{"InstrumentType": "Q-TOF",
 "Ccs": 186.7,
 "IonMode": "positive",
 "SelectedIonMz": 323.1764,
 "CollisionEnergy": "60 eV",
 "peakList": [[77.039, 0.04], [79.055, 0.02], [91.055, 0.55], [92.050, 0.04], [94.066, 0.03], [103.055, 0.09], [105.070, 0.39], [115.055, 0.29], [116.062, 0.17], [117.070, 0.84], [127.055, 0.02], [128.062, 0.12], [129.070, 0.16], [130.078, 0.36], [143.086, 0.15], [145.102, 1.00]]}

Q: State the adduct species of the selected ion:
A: [M+H]+
Q: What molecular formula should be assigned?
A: C20H22N2O2
Q: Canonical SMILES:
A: CNC(=O)c1cccc(NC(=O)C2(C)CCCc3ccccc32)c1
